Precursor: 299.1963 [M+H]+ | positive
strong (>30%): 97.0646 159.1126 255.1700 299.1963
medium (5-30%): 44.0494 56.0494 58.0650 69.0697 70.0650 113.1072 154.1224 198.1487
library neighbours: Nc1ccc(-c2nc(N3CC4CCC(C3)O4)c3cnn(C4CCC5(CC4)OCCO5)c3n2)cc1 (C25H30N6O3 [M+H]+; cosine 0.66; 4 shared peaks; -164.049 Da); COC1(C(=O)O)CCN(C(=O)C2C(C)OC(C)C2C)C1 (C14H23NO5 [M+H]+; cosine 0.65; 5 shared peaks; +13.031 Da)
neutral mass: 298.1893
formula: C15H26N2O4
precursor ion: C15H27N2O4+
smiles: CC1OC(C)C(C(=O)N2CCCN(CC(=O)O)CC2)C1C
instrument: Orbitrap ID-X, MSn scans merged into one pseudo-MS2
collision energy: stepped or merged NCE 20/30/40/60
